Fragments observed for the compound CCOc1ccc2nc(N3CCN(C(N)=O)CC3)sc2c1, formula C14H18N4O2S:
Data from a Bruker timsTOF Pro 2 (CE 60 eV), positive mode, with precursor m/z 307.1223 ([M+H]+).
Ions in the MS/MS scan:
97.0109:37 125.0060:69 133.0528:25 151.0090:65 152.0167:67[C7H6NOS+] 164.0167:28[C8H6NOS+] 164.0407:56[C8H8N2S+] 165.0121:29[C7H5N2OS+] 165.0249:29 166.0294:90 177.0125:20[C8H5N2OS+] 178.0197:20[C8H6N2OS+] 191.0282:99[C9H7N2OS+] 192.0343:74[C9H8N2OS+] 193.0434:100[C9H9N2OS+] 205.0436:20[C10H9N2OS+]
CCS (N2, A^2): 173.1
